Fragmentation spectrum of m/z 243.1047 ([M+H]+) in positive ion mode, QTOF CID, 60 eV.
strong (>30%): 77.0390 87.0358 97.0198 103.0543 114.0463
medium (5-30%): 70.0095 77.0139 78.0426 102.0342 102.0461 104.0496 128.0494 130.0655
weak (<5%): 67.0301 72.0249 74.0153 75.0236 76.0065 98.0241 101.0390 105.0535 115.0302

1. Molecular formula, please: C13H11FN4
2. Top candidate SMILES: CC(Nc1ncc(F)cn1)c1ccc(C#N)cc1
3. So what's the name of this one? 4-{1-[(5-fluoropyrimidin-2-yl)amino]ethyl}benzonitrile
